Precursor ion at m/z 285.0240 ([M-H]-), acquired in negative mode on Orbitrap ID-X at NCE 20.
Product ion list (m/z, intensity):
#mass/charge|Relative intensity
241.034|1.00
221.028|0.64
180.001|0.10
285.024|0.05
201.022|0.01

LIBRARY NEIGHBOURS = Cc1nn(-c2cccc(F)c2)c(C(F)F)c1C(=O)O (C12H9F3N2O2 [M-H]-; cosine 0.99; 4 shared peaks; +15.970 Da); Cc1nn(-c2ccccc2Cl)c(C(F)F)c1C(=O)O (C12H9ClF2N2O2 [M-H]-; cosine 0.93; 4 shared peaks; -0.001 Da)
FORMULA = C12H9ClF2N2O2
PRECURSOR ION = C12H8ClF2N2O2-
NEUTRAL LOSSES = CO2 (carbon dioxide) to 241.034
RDBE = 8
NAME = 1-(3-chlorophenyl)-5-(difluoromethyl)-3-methyl-1H-pyrazole-4-carboxylic acid
SMILES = Cc1nn(-c2cccc(Cl)c2)c(C(F)F)c1C(=O)O
